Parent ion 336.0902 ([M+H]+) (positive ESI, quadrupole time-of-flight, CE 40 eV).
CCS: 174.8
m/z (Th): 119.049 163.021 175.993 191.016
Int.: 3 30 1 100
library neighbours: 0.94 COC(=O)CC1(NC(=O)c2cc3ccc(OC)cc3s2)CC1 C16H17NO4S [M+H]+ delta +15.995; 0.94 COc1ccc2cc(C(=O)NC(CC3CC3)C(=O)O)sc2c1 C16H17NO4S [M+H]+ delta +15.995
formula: C16H17NO5S
groups: carboxylic acid, amide, methoxy, benzene ring, morpholine, thiophene
name: 2-[4-(6-methoxy-1-benzothiophene-2-carbonyl)morpholin-3-yl]acetic acid
smiles: COc1ccc2cc(C(=O)N3CCOCC3CC(=O)O)sc2c1
